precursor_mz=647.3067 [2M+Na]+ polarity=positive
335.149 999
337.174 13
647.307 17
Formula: C17H20N4O2
Precursor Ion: C34H40N8NaO4+
Fragments: 335.149 C17H20N4NaO2+
Rdbe: 10
Instrument: Bruker timsTOF Pro 2
Collision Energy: stepped 20/40/60 eV
Ccs: 244.2
